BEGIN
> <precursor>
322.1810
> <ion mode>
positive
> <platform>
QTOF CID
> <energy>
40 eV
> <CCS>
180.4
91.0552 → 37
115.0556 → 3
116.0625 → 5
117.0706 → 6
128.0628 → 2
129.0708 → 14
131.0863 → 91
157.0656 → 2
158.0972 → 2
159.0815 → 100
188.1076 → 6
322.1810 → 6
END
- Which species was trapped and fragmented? [M+H]+
- From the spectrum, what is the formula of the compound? C21H23NO2
- Structural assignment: O=C(c1cccc2c1CCCC2)N1CC(CO)(c2ccccc2)C1
